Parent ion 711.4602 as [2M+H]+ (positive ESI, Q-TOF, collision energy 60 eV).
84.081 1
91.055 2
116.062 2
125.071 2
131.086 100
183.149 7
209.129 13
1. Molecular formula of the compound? C21H29N3O2
2. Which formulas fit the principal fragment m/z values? 209.129 C11H17N2O2+; 183.149 C10H19N2O+; 131.086 C10H11+
3. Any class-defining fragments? 91.055 = benzyl/tropylium
4. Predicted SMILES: O=C(NCc1ccc(C2CC2)cc1)N1CCC(N2CCCCC2=O)CC1
